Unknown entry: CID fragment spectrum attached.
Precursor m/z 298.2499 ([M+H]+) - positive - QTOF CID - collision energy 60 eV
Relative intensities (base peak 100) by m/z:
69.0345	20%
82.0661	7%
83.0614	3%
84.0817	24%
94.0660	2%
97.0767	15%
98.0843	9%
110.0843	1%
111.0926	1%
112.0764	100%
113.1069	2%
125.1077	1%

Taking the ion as [M+H]+, the neutral mass is 298.2499 - 1.0073 = 297.2426 Da.
We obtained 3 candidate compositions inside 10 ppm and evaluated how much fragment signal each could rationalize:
C16H31N3O2 +3.4 ppm, 100%
C9H28FN9O +8.5 ppm, 2%
C11H29F2N7 -8.8 ppm, 1%
Fragment-based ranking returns C16H31N3O2; error = +3.4 ppm, RDBE = 3.
Fragment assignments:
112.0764 C6H10NO+, loss of C10H22N2O
98.0843 C5H10N2+, loss of C11H22NO2
97.0767 C5H9N2+, loss of C11H23NO2
84.0817 C5H10N+, loss of C11H22N2O2
69.0345 C4H5O+, loss of C12H27N3O
Identified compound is 1-{2-[4-(2-hydroxy-3,3-dimethylbutyl)piperazin-1-yl]ethyl}pyrrolidin-2-one; C16H31N3O2; CC(C)(C)C(O)CN1CCN(CCN2CCCC2=O)CC1
